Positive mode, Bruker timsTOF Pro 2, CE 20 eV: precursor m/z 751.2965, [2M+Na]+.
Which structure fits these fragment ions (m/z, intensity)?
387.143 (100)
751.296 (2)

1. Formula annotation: C20H20N4O3
2. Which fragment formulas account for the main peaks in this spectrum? 387.143 C20H20N4NaO3+
3. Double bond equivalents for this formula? 13
